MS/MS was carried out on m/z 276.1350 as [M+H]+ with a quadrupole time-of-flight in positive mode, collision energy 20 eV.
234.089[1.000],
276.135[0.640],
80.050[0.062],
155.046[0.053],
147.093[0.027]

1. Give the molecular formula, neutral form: C14H17N3O3
2. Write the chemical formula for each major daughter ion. 234.089 C11H12N3O3+; 155.046 C6H7N2O3+; 80.050 C5H6N+
3. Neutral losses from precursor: C3H6 (propene) to 234.089
4. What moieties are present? ester, urea, pyridine
5. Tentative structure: CC1=C(C(=O)OC(C)C)C(c2cccnc2)NC(=O)N1
